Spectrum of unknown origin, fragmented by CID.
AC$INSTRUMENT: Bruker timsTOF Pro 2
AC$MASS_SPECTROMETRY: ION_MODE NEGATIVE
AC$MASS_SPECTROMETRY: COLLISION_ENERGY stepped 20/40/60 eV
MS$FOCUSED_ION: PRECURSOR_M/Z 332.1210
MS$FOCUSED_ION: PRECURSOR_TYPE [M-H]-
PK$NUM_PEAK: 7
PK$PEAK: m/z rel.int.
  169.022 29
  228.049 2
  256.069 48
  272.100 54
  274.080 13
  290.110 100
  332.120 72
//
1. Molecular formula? C17H17F2N3O2
2. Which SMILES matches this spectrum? CC(=O)Nc1cc(F)c(F)cc1NC(=O)c1cccc(N(C)C)c1
